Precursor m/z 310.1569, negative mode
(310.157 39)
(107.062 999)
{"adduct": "[M-H]-", "neutral_mass": "311.1634", "candidate_formulas": "C18H21N3O2 (+2.6 ppm), C10H26ClN7S (-5.5 ppm), C13H19F2N7 (-9.1 ppm), C12H26ClN3O4 (+9.6 ppm); 25 CHNOPSFCl formulas within 10 ppm", "formula": "C18H21N3O2", "fragments": "107.062 C6H7N2-", "name": "1-(4-methylpyridin-3-yl)-3-{[(2S,3R)-2-phenyloxolan-3-yl]methyl}urea", "smiles": "Cc1ccncc1NC(=O)NCC1CCOC1c1ccccc1", "instrument": "Bruker timsTOF Pro 2", "collision_energy": "20/40/60 eV combined", "ccs": "179.7"}
